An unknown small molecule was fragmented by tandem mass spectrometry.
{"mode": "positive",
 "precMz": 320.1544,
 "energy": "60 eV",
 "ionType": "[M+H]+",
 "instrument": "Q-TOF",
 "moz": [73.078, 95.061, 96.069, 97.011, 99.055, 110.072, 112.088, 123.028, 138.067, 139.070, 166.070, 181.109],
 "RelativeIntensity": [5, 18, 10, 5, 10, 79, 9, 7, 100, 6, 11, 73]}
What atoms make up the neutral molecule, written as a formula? C15H21N5OS
Suggested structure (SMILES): Cc1nn(C)cc1NC(=O)NCCN1CCc2sccc2C1
Any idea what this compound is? 3-(1,3-dimethyl-1H-pyrazol-4-yl)-1-(2-{4H,5H,6H,7H-thieno[3,2-c]pyridin-5-yl}ethyl)urea
